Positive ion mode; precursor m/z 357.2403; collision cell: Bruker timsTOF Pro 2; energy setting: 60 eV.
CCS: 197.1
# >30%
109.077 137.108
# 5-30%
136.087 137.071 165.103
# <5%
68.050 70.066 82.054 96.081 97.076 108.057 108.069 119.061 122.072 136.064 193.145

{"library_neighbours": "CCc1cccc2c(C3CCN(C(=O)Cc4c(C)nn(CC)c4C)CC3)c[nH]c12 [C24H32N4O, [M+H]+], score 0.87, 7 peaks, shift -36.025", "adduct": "[M+H]+", "formula": "C19H28N6O", "precursor_ion": "C19H29N6O+", "groups": "amide, tertiary amine, pyridine, piperazine, pyrazole", "smiles": "CCn1nc(C)c(CC(=O)Nc2ccc(N3CCN(C)CC3)cn2)c1C", "name": "2-(1-ethyl-3,5-dimethyl-1H-pyrazol-4-yl)-N-[5-(4-methylpiperazin-1-yl)pyridin-2-yl]acetamide"}
